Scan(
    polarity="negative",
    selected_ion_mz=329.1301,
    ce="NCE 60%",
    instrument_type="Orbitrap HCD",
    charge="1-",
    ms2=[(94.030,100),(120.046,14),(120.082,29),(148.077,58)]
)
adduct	[M-H]-
neutral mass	330.1380
candidate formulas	C14H18N8S (-0.4 ppm), C18H19FN2O3 (-1.8 ppm), C18H22ClF3 (+3.5 ppm), C11H19FN8OS (-3.9 ppm); 31 CHNOPSFCl formulas within 5 ppm
formula	C18H19FN2O3
fragments	148.077 C9H10NO-; 120.082 C8H10N-; 94.030 C5H4NO-
groups	amide; methoxy; benzene ring; pyridine; aryl fluoride
smiles	COc1cc(=O)n2c(c1C(=O)NCc1ccc(F)cc1)CCCC2
